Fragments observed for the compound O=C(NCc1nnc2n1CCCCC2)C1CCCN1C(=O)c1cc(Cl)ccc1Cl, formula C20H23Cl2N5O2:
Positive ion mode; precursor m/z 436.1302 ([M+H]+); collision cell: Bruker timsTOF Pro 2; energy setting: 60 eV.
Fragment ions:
138.1034:60 144.9618:95 150.1038:114 167.1304:45 172.9565:999
